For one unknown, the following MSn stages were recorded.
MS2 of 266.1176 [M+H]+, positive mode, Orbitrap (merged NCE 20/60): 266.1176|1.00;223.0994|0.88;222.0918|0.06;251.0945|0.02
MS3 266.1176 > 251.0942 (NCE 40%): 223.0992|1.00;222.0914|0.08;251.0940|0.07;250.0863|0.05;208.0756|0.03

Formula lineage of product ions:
C17H16NO2+ -(CH3)-> C16H13NO2+
- Identify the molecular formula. C17H15NO2
- Compound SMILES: COc1ccc2c(-c3ccc(O)c(C)c3)ccnc2c1
